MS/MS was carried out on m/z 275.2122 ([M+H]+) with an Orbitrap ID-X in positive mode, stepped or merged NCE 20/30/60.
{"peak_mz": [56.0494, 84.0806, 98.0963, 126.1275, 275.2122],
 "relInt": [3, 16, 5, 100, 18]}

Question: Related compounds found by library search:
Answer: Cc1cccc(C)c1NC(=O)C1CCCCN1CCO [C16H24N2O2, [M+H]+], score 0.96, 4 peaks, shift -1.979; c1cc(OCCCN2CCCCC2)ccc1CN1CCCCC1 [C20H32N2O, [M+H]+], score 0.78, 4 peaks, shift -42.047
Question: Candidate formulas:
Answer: C17H26N2O (+1.5 ppm), C14H27FN2O2 (-2.7 ppm), C15H31O2P (-4.5 ppm)
Question: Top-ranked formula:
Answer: C17H26N2O
Question: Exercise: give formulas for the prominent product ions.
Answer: 126.1275 C8H16N+; 98.0963 C6H12N+; 84.0806 C5H10N+
Question: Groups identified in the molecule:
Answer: amide, tertiary amine, benzene ring, piperidine
Question: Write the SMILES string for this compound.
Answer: CCCN1CCCCC1C(=O)Nc1c(C)cccc1C
Question: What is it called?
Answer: Ropivacaine
